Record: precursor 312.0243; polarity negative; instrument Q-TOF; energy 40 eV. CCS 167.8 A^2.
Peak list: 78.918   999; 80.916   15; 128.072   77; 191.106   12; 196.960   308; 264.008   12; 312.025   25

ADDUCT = [M-H]-
FORMULA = C13H16BrNO3
PRECURSOR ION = C13H15BrNO3-
FRAGMENTS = 196.960 C8H6BrO-, 128.072 C6H10NO2-, 78.918 Br-
SMILES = CC(C(=O)O)N1CCOC(c2ccc(Br)cc2)C1
